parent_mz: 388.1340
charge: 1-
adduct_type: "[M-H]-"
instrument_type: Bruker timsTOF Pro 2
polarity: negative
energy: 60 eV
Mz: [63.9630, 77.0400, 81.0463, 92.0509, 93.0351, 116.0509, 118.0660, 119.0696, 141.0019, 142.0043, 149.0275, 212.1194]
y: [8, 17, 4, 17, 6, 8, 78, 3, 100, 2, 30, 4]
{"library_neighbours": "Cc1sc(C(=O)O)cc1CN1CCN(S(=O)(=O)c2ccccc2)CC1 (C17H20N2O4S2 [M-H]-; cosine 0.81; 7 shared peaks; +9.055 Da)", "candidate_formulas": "C19H23N3O4S (+0.9 ppm), C17H28NO5PS (-3.4 ppm), C9H21F6N7OS (-5.1 ppm), C19H26ClF2NOS (+5.4 ppm), C11H28ClN7O2S2 (-5.6 ppm); 110 CHNOPSFCl formulas within 10 ppm", "formula": "C19H23N3O4S", "precursor_ion": "C19H22N3O4S-", "groups": "amide; sulfone; benzene ring; pyrazole", "smiles": "O=C(NC1CCc2[nH]ncc2C1)C1(S(=O)(=O)c2ccccc2)CCOCC1"}
